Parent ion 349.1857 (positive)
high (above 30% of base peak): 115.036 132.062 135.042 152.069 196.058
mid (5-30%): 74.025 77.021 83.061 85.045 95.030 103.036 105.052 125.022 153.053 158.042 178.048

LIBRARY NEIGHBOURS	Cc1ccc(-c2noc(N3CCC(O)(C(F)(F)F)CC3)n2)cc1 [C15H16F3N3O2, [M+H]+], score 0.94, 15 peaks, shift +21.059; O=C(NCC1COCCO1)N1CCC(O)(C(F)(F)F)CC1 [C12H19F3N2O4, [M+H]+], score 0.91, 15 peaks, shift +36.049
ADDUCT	[M+H]+
CANDIDATE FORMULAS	C17H32O3S2 (-2.5 ppm), C15H23F3N4O2 (+3.2 ppm), C13H20N10O2 (+3.9 ppm), C20H28O3S (+7.2 ppm), C8H20F4N10O (+7.6 ppm); 41 CHNOPSFCl formulas within 10 ppm
FORMULA	C15H23F3N4O2
SMILES	Cc1nccn1CC(C)CNC(=O)N1CCC(O)(C(F)(F)F)CC1
INSTRUMENT	Bruker timsTOF Pro 2
COLLISION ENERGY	60 eV
CCS	181.3
